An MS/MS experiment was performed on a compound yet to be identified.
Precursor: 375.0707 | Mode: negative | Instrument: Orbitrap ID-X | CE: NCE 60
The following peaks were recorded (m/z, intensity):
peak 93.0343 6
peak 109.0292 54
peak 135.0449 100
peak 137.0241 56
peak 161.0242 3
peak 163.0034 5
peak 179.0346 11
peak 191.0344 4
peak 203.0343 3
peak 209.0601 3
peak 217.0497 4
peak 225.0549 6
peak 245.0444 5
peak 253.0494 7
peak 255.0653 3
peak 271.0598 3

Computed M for [M-H]-: 375.0707 + 1.0073 = 376.0780
Formula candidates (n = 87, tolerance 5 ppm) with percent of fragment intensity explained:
C11H13FN6O8 +0.2 ppm, 100%
C19H17FO5S -0.3 ppm, 100%
C10H19F2N4O5PS -0.6 ppm, 100%
C18H16O9 -3.9 ppm, 100%
Parsimony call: C18H16O9 (-3.9 ppm, RDBE 11) beats C11H13FN6O8, which covers the fragments equally but needs more heteroatom kinds.
Fragment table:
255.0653 C15H11O4-, loss of C3H4O5
253.0494 C15H9O4-, loss of C3H6O5
191.0344 C10H7O4-, loss of C8H8O5
179.0346 C9H7O4-, loss of C9H8O5
163.0034 C8H3O4-, loss of C10H12O5
137.0241 C7H5O3-, loss of C11H10O6
135.0449 C8H7O2-, loss of C10H8O7
109.0292 C6H5O2-, loss of C12H10O7
93.0343 C6H5O-, loss of C12H10O8
Substructures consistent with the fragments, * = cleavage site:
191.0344 *c1c(*)c(COC)c(O)c(C(=O)O)c1C
137.0241 *Oc1c(*)c(C)cc(O)c1O
Chemical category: Phenylpropanoids and polyketides > Depsides and depsidones
Solution: 3,9,10-Trihydroxy-4-(methoxymethyl)-1,7-dimethyl-6-oxobenzo)b()1,4(benzodioxepine-2-carboxylic acid (C18H16O9), SMILES COCc1c(O)c(C(=O)O)c(C)c2c1OC(=O)c1c(C)cc(O)c(O)c1O2.
Caveat: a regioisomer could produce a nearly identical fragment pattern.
